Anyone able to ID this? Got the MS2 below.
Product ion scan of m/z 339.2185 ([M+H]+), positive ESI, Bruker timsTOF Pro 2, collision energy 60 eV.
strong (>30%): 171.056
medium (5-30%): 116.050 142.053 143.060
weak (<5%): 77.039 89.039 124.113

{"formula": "C20H26N4O", "groups": "amide; tertiary amine; benzene ring; piperidine; pyrazole", "smiles": "C1CCCN(C2CCN(C(=O)c3ccn(-c4ccccc4)n3)CC2)C1"}
